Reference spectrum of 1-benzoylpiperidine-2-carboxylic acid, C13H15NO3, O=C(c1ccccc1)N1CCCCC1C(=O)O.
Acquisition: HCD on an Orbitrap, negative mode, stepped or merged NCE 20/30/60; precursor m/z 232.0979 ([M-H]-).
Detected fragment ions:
Ion m/z	abundance	Ion
44.9977	9	CHO2-
110.0607	32	C6H8NO-
184.0761	7	C12H10NO-
186.0919	51	C12H12NO-
188.1075	38	C12H14NO-
232.0973	100	C13H14NO3-
